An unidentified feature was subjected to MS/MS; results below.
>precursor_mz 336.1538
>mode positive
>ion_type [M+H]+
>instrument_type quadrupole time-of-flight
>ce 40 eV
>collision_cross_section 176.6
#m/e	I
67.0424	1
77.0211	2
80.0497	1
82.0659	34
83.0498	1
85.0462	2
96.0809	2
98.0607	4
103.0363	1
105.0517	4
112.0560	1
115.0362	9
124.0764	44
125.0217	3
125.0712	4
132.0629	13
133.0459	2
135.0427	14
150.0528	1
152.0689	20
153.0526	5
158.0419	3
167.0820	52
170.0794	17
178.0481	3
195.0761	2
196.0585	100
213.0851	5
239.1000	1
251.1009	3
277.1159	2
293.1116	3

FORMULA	C14H20F3N3O3
SMILES	C1CN(C(=O)NC(C)c2c(C)noc2C)CCC1(O)C(F)(F)F
